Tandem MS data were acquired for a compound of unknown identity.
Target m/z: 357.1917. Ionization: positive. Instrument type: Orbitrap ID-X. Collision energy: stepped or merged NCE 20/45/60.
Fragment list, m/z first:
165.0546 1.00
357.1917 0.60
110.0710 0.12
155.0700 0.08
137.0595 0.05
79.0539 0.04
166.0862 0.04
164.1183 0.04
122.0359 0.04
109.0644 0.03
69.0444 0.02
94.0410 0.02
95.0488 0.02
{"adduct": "[M+H]+", "formula": "C19H24N4O3", "smiles": "c1(NC2CCN(C(=O)c3ccc(OC)c(OC)c3)CC2)ccnc(C)n1"}
